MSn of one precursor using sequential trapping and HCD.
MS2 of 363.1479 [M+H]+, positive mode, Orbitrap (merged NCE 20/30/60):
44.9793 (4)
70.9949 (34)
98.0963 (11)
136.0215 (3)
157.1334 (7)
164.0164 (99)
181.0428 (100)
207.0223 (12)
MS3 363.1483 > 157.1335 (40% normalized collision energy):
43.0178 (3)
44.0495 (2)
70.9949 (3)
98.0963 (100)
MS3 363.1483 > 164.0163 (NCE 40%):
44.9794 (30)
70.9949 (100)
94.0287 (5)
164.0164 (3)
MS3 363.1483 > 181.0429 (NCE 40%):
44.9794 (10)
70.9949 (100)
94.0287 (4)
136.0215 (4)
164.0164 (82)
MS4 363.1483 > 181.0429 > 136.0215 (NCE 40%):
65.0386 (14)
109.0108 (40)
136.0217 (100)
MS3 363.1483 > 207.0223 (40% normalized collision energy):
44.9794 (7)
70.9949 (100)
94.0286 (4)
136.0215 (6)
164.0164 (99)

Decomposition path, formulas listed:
C17H23N4O3S+ -(C9H6N2O2S)-> C8H17N2O+
C17H23N4O3S+ -(C9H17N3O2)-> C8H6NOS+
C17H23N4O3S+ -(C9H14N2O2)-> C8H9N2OS+ -(CH3NO)-> C7H6NS+
C17H23N4O3S+ -(C8H16N2O)-> C9H7N2O2S+
Formula	C17H22N4O3S
Smiles	CC(=O)N1CCC(CNC(=O)NCc2csc(-c3ccco3)n2)CC1
